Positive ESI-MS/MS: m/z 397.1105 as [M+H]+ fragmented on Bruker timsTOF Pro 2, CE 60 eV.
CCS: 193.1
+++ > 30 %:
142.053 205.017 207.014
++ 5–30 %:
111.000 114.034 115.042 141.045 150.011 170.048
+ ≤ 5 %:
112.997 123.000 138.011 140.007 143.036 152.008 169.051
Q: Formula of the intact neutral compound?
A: C17H21ClN4O3S
Q: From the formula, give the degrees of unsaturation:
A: 9
Q: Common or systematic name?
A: N-({1-[1-(2-chlorophenyl)-1H-pyrazole-3-carbonyl]piperidin-4-yl}methyl)methanesulfonamide
Q: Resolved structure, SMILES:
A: CS(=O)(=O)NCC1CCN(C(=O)c2ccn(-c3ccccc3Cl)n2)CC1
